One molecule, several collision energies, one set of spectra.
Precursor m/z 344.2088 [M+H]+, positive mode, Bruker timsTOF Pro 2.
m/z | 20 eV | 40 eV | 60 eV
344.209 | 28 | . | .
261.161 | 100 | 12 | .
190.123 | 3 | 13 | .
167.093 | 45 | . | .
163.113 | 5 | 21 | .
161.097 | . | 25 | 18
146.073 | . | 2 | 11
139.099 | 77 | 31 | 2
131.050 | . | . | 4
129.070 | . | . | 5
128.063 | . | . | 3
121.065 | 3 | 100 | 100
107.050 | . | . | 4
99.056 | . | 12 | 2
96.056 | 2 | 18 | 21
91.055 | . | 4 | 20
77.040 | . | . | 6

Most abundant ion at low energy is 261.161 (C15H21N2O2+); at high energy it is 121.065 (C8H9O+).
{"formula": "C18H25N5O2", "smiles": "COc1ccc(C2CCCN2C(=O)CN(C)Cc2nncn2C)cc1", "name": "1-[2-(4-methoxyphenyl)pyrrolidin-1-yl]-2-{methyl[(4-methyl-4H-1,2,4-triazol-3-yl)methyl]amino}ethan-1-one"}
